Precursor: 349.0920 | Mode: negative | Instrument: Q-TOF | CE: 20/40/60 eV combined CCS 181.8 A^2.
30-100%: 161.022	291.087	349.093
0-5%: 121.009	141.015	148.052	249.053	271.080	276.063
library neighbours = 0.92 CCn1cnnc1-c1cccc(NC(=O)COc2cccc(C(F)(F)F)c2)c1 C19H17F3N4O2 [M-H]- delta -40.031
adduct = [M-H]-
neutral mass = 350.0991
formula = C16H13F3N4O2
precursor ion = C16H12F3N4O2-
fragments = 291.087 C14H10F3N4-; 161.022 C7H4F3O-; 141.015 C7H3F2O-
smiles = Cc1n[nH]c2ncc(NC(=O)COc3ccc(C(F)(F)F)cc3)cc12
